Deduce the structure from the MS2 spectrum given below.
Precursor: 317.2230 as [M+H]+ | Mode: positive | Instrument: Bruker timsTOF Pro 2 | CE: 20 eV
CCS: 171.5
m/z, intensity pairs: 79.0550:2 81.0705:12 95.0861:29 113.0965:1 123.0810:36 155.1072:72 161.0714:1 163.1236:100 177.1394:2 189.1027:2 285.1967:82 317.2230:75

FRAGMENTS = 285.1967 C18H25N2O+, 163.1236 C10H15N2+, 155.1072 C9H15O2+
NEUTRAL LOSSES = CH4O (methanol) to 285.1967
FORMULA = C19H28N2O2
RDBE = 7
GROUPS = amide; methoxy; aniline nitrogen; benzene ring
SMILES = COC1CCCC(CC(=O)N2CCCN(C)c3ccccc32)C1
